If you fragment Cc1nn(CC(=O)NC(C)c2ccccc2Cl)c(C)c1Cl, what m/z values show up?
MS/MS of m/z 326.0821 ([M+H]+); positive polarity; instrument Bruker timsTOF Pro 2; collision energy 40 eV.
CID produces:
**strong, above 30% of base peak** 103.055 [C8H7+],139.031 [C8H8Cl+],143.038 [C6H8ClN2+]
**medium, 5-30%** 77.039 [C6H5+]
**weak, below 5%** 131.037 [C5H8ClN2+],188.059 [C7H11ClN3O+]
CCS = 177.7
